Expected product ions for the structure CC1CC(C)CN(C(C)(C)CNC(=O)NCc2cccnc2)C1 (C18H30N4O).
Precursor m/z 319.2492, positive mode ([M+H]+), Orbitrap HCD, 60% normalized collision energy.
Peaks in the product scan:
peaks:
  72.080: 100  # C4H10N+
  55.054: 53  # C4H7+
  135.055: 49  # C7H7N2O+
  114.127: 19  # C7H16N+
  92.049: 9  # C6H6N+
  93.057: 4  # C6H7N+
  57.057: 3  # C3H7N+
